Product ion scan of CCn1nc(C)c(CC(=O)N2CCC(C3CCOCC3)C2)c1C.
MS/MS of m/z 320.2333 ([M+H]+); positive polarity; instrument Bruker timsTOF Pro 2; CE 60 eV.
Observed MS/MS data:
# m/z RelativeIntensity
68.049 8
82.065 8
96.081 5
109.076 100
123.092 6
137.108 42
156.139 2
165.103 3
